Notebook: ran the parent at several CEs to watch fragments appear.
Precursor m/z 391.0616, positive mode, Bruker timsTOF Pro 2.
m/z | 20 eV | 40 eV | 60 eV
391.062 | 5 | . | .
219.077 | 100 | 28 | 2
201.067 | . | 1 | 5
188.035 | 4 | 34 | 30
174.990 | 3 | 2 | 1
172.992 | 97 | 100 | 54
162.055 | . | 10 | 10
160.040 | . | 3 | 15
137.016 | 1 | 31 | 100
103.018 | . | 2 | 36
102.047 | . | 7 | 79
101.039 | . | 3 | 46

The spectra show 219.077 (C11H11N2O3+) as the strongest signal at low energy, with 137.016 (C8H6Cl+) taking its place at high energy.
- Ionized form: [M+H]+
- Interpreted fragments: 219.077 C11H11N2O3+; 188.035 C10H6NO3+; 172.992 C8H7Cl2+; 162.055 C9H8NO2+; 160.040 C9H6NO2+; 137.016 C8H6Cl+; 103.018 C7H3O+; 102.047 C8H6+
- Give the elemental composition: C19H16Cl2N2O3
- Identity: N-[1-(2,4-dichlorophenyl)ethyl]-N,2-dimethyl-1,3-dioxo-2,3-dihydro-1H-isoindole-5-carboxamide
- Proposed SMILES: CC(c1ccc(Cl)cc1Cl)N(C)C(=O)c1ccc2c(c1)C(=O)N(C)C2=O
